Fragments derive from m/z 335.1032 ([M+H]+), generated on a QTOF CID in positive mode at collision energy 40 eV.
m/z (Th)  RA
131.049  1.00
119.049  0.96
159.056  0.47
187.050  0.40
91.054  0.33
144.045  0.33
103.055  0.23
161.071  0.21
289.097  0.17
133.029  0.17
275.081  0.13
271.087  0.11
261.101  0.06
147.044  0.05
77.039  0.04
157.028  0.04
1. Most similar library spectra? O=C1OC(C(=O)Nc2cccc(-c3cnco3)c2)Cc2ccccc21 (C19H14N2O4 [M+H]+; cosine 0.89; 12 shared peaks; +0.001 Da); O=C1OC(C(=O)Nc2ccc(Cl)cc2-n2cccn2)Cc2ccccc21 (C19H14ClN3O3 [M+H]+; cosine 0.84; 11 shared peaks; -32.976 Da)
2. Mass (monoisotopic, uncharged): 334.0954
3. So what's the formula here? C19H14N2O4
4. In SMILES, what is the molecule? O=C1OC(C(=O)Nc2cccc(-c3ncco3)c2)Cc2ccccc21
